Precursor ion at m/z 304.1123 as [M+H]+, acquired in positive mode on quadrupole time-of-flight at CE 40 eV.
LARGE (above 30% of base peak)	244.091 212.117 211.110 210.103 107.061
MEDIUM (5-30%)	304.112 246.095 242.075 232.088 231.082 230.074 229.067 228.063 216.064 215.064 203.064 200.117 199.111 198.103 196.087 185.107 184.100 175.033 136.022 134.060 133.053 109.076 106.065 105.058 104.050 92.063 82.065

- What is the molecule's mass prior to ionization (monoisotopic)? 303.1041
- Ion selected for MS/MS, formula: C15H18N3O2S+
- Determine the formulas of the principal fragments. 244.091 C13H14N3S+; 242.075 C13H12N3S+; 230.074 C12H12N3S+; 136.022 C7H6NS+; 133.053 C8H7NO+; 109.076 C6H9N2+; 107.061 C6H7N2+; 105.058 C7H7N+
- What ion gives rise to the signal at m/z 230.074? C12H12N3S+
- m/z 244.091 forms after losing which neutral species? C2H4O2
- what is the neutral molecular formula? C15H17N3O2S
- What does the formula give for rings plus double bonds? 9
- Present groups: amide; methoxy; benzene ring; pyrimidine
- Suggested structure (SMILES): COCC(=O)Nc1ccc(Sc2nc(C)cc(C)n2)cc1
